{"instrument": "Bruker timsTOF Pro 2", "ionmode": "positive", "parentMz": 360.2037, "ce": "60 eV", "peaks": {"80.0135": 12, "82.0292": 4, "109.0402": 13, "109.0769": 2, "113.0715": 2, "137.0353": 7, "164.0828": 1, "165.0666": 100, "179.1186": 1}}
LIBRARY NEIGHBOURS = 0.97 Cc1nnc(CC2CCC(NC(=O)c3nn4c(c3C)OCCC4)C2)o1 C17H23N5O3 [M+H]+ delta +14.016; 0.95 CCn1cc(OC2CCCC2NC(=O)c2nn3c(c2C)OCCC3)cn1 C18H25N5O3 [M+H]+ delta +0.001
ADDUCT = [M+H]+
CANDIDATE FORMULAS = C18H25N5O3 (+1.9 ppm), C16H27F2N5S (+2.5 ppm), C16H22FN9 (-5.0 ppm), C13H25F4N5O2 (+5.5 ppm), C18H25F4N3 (-5.7 ppm); 39 CHNOPSFCl formulas within 10 ppm
FORMULA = C18H25N5O3
SMILES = CCc1nnc(CC2CCC(NC(=O)c3nn4c(c3C)OCCC4)C2)o1
